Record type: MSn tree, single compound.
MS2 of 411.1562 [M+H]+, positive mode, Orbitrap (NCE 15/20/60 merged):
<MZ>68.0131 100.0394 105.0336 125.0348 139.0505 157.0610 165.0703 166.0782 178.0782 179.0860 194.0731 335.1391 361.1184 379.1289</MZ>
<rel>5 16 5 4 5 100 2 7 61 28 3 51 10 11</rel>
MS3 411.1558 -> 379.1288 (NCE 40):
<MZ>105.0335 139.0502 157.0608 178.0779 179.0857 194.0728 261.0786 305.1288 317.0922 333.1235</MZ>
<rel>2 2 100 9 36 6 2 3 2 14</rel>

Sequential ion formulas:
C22H23N2O6+ -(CH4O)-> C21H19N2O5+
{"formula": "C22H22N2O6", "smiles": "COc1cc(OC)nc(OC(C(=O)O)C(OC)(c2ccccc2)c2ccccc2)n1", "name": "Darusentan"}
